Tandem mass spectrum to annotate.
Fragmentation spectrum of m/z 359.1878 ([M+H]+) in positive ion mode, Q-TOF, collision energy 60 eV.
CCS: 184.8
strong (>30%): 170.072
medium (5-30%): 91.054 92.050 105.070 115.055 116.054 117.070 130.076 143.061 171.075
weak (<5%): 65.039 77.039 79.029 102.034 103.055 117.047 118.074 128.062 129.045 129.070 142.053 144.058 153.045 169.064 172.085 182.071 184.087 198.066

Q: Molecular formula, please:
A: C22H22N4O
Q: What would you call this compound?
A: N-[3-(3-benzyl-3-methylazetidine-1-carbonyl)phenyl]pyrimidin-2-amine
Q: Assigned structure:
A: CC1(Cc2ccccc2)CN(C(=O)c2cccc(Nc3ncccn3)c2)C1
